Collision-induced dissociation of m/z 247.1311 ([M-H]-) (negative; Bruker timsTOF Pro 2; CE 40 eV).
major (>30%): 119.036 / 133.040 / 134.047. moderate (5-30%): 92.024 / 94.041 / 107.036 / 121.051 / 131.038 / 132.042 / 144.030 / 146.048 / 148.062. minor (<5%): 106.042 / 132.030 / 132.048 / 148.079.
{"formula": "C11H16N6O", "smiles": "CCC(C)NC(=O)Cn1cnc2c(N)ncnc21"}
